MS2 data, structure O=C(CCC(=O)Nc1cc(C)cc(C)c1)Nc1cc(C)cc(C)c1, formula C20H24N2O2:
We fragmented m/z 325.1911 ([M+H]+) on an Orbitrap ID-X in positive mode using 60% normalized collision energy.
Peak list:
55.0178 (rel. 61) C3H3O+
79.0541 (rel. 18)
105.0697 (rel. 100) C8H9+
120.0806 (rel. 58) C8H10N+
122.0963 (rel. 94) C8H12N+
123.0803 (rel. 47)
133.0759 (rel. 20)
144.0807 (rel. 37) C10H10N+
148.0756 (rel. 86) C9H10NO+
158.0964 (rel. 36) C11H12N+
176.1070 (rel. 67) C11H14NO+
204.1019 (rel. 81) C12H14NO2+
